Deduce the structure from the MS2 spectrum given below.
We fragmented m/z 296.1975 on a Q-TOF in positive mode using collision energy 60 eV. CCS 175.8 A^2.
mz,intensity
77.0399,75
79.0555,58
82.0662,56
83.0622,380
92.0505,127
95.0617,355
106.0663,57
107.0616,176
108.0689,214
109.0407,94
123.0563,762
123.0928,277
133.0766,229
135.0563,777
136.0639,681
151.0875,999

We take [M+H]+, so the intact neutral weighs 296.1975 - 1.0073 = 295.1902 Da.
Tolerance 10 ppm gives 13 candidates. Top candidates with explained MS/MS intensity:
C15H25N3O3 +2.1 ppm, 93%
C10H26ClN7O +5.0 ppm, 13%
C9H26N7O2P +5.6 ppm, 18%
C13H22FN7 -6.3 ppm, 31%
C8H22FN9O2 +7.4 ppm, 27%
C13H22FN7 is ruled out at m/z 151.0875, a fragment that C15H25N3O3 explains as C8H11N2O+.
The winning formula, C15H25N3O3, shows a +2.1 ppm deviation and RDBE 5.
Top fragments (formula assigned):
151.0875 C8H11N2O+, loss of C7H15NO2
136.0639 C7H8N2O+, loss of C8H18NO2
135.0563 C7H7N2O+, loss of C8H19NO2
133.0766 C8H9N2+, loss of C7H17NO3
123.0928 C7H11N2+, loss of C8H15NO3
123.0563 C6H7N2O+, loss of C9H19NO2
83.0622 C4H7N2+, loss of C11H19NO3
Product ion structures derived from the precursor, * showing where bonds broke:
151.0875 *C(=O)c1c(C)n[nH]c1C(C)C
123.0928 *c1c(C)n[nH]c1C(C)C
83.0622 *c1[nH]nc(C)c1*
It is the C15H25N3O3 compound drawn as C1CC(C(O)CNC(=O)c2c(C)n[nH]c2C(C)C)CCO1.
Be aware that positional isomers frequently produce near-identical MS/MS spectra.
